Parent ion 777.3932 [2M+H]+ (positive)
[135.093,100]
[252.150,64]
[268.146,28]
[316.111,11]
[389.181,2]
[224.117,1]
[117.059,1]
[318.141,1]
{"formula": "C20H28N4O2S", "fragments": "252.150 C16H18N3+; 135.093 C8H11N2+", "groups": "aniline nitrogen, sulfonamide, benzene ring, pyrazole", "smiles": "CCN(CC)S(=O)(=O)c1ccc2c(c1)CCN2Cc1cc2n(n1)CCCC2", "name": "N,N-diethyl-1-({4H,5H,6H,7H-pyrazolo[1,5-a]pyridin-2-yl}methyl)-2,3-dihydro-1H-indole-5-sulfonamide", "instrument": "Bruker timsTOF Pro 2", "collision_energy": "60 eV", "ccs": "280.8"}
